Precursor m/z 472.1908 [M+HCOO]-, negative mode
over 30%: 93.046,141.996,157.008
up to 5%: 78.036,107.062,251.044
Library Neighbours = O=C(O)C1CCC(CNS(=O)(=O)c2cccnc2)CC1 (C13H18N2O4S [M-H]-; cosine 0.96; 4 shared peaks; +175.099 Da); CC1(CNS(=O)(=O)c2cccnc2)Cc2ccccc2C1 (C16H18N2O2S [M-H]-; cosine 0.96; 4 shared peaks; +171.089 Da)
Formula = C23H29N3O3S
Smiles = CC(NC(=O)C1CCN(S(=O)(=O)c2cccnc2)CC1)c1ccc2c(c1)CCCC2
Instrument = Bruker timsTOF Pro 2
Collision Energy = 60 eV
Ccs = 216.0
